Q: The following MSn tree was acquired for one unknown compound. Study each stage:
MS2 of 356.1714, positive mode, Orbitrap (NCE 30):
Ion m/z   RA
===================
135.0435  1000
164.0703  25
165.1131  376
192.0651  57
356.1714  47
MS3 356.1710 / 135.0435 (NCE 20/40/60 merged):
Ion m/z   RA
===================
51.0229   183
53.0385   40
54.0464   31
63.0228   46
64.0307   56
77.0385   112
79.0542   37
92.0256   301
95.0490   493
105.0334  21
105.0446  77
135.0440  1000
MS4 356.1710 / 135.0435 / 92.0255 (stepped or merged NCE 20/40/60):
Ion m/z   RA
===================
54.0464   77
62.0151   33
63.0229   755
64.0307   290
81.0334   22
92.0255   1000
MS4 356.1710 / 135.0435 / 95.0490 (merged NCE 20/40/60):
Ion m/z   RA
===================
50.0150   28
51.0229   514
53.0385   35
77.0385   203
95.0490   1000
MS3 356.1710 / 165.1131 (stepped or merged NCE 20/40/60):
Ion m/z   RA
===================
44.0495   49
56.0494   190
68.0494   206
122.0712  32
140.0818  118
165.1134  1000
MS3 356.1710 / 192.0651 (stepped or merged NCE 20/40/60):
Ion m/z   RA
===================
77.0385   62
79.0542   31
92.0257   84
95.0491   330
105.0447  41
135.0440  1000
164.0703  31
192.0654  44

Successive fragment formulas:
C18H22N5O3+, minus C10H15N5O gives C8H7O2+, minus C2H3O gives C6H4O+
C18H22N5O3+, minus C10H15N5O gives C8H7O2+, minus C2O gives C6H7O+
C18H22N5O3+, minus C10H9NO3 gives C8H13N4+
C18H22N5O3+, minus C8H12N4 gives C10H10NO3+
Ion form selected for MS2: [M+H]+. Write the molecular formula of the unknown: C18H21N5O3. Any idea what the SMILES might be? COc1ccccc1C(=O)NCC(=O)N1CCn2c(nnc2C2CC2)C1.
